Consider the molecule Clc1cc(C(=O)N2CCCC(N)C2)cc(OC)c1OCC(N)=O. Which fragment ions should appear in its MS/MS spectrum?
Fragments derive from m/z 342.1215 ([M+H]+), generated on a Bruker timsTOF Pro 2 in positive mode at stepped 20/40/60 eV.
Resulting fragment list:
65.039|6 <C5H5+>, 150.073|3, 172.099|2, 184.013|9, 185.000|100 <C8H6ClO3+>, 242.022|70 <C10H9ClNO4+>, 325.099|8, 326.099|17 <C15H19ClN2O4+>, 342.119|41 <C15H21ClN3O4+>
